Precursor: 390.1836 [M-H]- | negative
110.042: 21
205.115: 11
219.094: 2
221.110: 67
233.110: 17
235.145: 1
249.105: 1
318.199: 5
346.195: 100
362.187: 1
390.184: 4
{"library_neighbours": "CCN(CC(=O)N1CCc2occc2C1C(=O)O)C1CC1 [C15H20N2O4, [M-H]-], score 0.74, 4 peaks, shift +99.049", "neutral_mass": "391.1907", "formula": "C20H26FN3O4", "fragments": "346.195 C19H25FN3O2-, 221.110 C12H14FN2O-, 110.042 C6H5FN-", "smiles": "O=C(O)CN1CCCCC(N2CCC(C(=O)Nc3ccc(F)cc3)CC2)C1=O", "name": "2-(3-{4-[(4-fluorophenyl)carbamoyl]piperidin-1-yl}-2-oxoazepan-1-yl)acetic acid", "instrument": "Bruker timsTOF Pro 2", "collision_energy": "40 eV", "ccs": "189.8"}
